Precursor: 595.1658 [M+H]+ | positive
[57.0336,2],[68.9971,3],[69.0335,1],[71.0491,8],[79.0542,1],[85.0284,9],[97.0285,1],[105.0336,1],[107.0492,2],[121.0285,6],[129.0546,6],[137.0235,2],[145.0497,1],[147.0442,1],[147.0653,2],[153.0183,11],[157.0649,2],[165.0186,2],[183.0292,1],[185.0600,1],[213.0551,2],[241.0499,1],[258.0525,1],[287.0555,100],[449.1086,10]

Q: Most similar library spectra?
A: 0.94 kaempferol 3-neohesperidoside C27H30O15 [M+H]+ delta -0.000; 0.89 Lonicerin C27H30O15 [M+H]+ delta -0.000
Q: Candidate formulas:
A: C27H30O15 (+0.1 ppm), C35H25F3N2O2S (-0.6 ppm), C25H32ClN6O5PS (+0.7 ppm); 453 CHNOPSFCl formulas within 5 ppm
Q: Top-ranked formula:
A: C27H30O15
Q: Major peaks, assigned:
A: 449.1086 C21H21O11+, 287.0555 C15H11O6+, 153.0183 C7H5O4+, 129.0546 C6H9O3+, 121.0285 C7H5O2+, 85.0284 C4H5O2+, 71.0491 C4H7O+, 68.9971 C3HO2+
Q: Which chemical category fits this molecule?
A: Flavonoid glycosides
Q: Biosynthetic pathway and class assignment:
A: Shikimates and Phenylpropanoids; Flavonoids; Flavonols
Q: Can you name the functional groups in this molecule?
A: phenol; alcohol; glycoside; benzene ring
Q: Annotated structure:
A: CC1OC(OC2C(O)C(CO)OC(Oc3c(-c4ccc(O)cc4)oc4cc(O)cc(O)c4c3=O)C2O)C(O)C(O)C1O
Q: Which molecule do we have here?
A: 3''-O-L-Rhamnopyranosylastragalin
Q: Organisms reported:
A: Peltophorum pterocarpum, Justicia laevilinguis and 2 more
Q: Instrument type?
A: Orbitrap ID-X, MSn scans merged into one pseudo-MS2
Q: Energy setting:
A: stepped or merged NCE 15/20/40/60
